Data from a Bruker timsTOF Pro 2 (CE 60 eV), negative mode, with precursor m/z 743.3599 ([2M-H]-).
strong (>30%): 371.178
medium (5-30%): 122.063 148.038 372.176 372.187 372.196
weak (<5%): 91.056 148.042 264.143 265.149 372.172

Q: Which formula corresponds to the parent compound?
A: C24H24N2O2
Q: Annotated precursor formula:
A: C48H47N4O4-
Q: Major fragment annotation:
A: 371.178 C24H23N2O2-; 122.063 C7H8NO-; 91.056 C7H7-
Q: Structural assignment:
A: O=C(CCc1ccc(=O)[nH]c1)NC(c1ccccc1)C1CC1c1ccccc1
Q: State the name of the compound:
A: 3-(6-oxo-1,6-dihydropyridin-3-yl)-N-[phenyl(2-phenylcyclopropyl)methyl]propanamide
